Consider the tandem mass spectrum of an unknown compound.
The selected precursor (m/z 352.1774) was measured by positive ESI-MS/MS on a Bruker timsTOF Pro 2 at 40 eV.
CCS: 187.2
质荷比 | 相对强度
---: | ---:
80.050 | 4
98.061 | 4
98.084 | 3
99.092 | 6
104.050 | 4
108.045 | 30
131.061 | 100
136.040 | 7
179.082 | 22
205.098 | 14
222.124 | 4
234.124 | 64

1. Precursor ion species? [M+H]+
2. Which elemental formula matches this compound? C19H21N5O2
3. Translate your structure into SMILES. O=C(c1cc(C2CC2)no1)N1CCN(Cc2nc3ccccc3[nH]2)CC1
